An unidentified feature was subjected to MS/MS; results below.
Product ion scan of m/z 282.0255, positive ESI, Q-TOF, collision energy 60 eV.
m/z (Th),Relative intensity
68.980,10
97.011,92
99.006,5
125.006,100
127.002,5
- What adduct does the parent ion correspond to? [M+H]+
- Formula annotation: C12H11NO3S2
- Structure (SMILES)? COC(=O)c1csc(NC(=O)c2cscc2C)c1
- Library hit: methyl 5-(4-methylthiophene-3-amido)thiophene-3-carboxylate
